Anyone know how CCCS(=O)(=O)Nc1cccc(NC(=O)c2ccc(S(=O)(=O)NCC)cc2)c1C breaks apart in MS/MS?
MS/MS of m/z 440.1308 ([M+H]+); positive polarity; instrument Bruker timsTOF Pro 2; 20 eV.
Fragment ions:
      m/z        RA
  212.039        14
  333.115       100
  376.171         7
  440.133        31
